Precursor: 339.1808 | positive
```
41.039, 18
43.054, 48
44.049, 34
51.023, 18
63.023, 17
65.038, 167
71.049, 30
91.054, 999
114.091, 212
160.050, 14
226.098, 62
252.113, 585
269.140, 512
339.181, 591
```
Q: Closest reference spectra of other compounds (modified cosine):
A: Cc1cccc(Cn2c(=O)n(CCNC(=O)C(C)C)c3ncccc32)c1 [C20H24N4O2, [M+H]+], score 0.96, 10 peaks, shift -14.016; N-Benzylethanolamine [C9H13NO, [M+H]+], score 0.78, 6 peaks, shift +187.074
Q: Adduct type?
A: [M+H]+
Q: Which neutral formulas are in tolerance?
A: C19H22N4O2 (-2.2 ppm), C10H24FN8O2P (-2.6 ppm), C12H22N10S (-4.3 ppm), C12H27N4O5P (+4.8 ppm); 20 CHNOPSFCl formulas within 5 ppm
Q: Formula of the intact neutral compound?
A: C19H22N4O2
Q: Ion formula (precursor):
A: C19H23N4O2+
Q: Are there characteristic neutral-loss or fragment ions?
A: 91.054 = benzyl/tropylium
Q: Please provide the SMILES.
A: CCCC(=O)NCCn1c(=O)n(Cc2ccccc2)c2cccnc21
Q: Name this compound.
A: N-(2-{1-BENZYL-2-OXO-1H,2H,3H-IMIDAZO[4,5-B]PYRIDIN-3-YL}ETHYL)BUTANAMIDE
Q: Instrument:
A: Orbitrap ID-X, MSn scans merged into one pseudo-MS2
Q: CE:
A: NCE 20/30/40/60 merged
